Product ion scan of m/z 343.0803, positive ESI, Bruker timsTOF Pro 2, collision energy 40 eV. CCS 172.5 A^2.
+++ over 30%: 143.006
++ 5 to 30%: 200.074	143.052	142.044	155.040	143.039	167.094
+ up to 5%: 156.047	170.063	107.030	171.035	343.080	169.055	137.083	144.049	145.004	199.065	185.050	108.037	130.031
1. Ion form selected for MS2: [M+H]+
2. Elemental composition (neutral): C14H16ClFN4OS
3. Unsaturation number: 8
4. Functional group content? aniline nitrogen; thioether; benzene ring; morpholine; aryl fluoride; aryl chloride
5. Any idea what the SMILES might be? Cn1c(SCc2c(F)cccc2Cl)nnc1N1CCOCC1
6. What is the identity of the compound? 4-(5-{[(2-chloro-6-fluorophenyl)methyl]sulfanyl}-4-methyl-4H-1,2,4-triazol-3-yl)morpholine
